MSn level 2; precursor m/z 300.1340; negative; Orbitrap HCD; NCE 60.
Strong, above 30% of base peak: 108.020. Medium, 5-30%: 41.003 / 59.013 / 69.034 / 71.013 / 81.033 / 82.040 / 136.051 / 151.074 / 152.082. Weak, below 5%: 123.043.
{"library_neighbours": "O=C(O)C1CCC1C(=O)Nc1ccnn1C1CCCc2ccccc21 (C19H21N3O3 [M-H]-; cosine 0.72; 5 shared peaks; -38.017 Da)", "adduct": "[M-H]-", "candidate_formulas": "C11H20ClN7O (-1.7 ppm), C14H21F2N3S (-3.8 ppm), C16H19N3O3 (-4.5 ppm); 15 CHNOPSFCl formulas within 5 ppm", "formula": "C16H19N3O3", "precursor_ion": "C16H18N3O3-", "fragments": "136.051 C6H6N3O-; 108.020 C4H2N3O-; 81.033 C3H3N3-", "smiles": "Cc1ccccc1Cn1ccc(NC(=O)CCCC(=O)O)n1"}
